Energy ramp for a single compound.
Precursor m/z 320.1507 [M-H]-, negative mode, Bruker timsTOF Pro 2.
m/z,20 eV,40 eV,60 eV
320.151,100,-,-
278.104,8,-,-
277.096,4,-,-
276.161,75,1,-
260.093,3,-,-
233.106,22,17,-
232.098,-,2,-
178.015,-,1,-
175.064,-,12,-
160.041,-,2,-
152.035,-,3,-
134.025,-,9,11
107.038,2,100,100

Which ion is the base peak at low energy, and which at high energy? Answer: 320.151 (C17H22NO5-) and 107.038 (C6H5NO-), respectively.
Fragments	276.161 C16H22NO3-; 233.106 C13H15NO3-; 175.064 C10H9NO2-; 134.025 C7H4NO2-; 107.038 C6H5NO-
Formula	C17H23NO5
Smiles	CC(C)Oc1ccc(C(=O)O)cc1NC(=O)CC1CCCCO1
